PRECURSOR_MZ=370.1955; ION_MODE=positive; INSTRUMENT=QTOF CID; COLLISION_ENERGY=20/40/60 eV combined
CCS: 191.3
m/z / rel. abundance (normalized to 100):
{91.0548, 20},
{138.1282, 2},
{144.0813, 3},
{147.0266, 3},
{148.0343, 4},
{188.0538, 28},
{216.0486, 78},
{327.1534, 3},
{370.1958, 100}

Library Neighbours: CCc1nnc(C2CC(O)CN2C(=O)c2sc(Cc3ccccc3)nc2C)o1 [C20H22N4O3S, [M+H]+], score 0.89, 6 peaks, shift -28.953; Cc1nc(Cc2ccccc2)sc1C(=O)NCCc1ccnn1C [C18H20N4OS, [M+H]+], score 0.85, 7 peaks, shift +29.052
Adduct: [M+H]+
Formula: C21H27N3OS
Diagnostic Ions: 91.0548 = benzyl/tropylium
Smiles: Cc1nc(Cc2ccccc2)sc1C(=O)N1CCC2(CCCN2C)CC1
Name: 8-(2-benzyl-4-methyl-1,3-thiazole-5-carbonyl)-1-methyl-1,8-diazaspiro[4.5]decane
